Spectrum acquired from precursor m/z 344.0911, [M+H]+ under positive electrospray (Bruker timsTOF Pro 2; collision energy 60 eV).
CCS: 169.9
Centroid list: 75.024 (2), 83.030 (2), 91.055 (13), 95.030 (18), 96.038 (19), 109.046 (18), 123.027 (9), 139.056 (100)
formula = C16H13F4NO3
smiles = O=C(NCc1ccc(OC)cc1F)c1ccccc1OC(F)(F)F
